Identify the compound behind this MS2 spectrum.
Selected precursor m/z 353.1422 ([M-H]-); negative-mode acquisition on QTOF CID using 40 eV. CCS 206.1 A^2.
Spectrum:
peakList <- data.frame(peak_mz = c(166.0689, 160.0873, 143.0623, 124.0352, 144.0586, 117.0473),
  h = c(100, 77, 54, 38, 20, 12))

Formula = C19H19FN4O2
Smiles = CC(NC(=O)N1CCOc2cccc(F)c2C1)c1nc2ccccc2[nH]1
